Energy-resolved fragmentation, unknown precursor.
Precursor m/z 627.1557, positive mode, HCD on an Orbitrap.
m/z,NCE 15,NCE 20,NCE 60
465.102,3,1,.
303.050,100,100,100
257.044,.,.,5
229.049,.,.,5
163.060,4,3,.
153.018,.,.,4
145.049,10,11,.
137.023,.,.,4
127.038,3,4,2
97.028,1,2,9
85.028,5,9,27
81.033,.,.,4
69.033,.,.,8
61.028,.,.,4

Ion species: [M+H]+. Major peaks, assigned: 303.050 C15H11O7+; 145.049 C6H9O4+; 85.028 C4H5O2+. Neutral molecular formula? C27H30O17. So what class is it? Phenylpropanoids and polyketides > Flavonoids. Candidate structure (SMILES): C(OC1OC(CO)C(O)C(O)C1O)C1OC(Oc2c(-c3ccc(O)c(O)c3)oc3cc(O)cc(O)c3c2=O)C(O)C(O)C1O. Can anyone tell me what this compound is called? Quercetin 3-gentiobioside. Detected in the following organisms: Vicia faba, Vachellia tortilis, Arnica viscosa, Arnica venosa, among others.
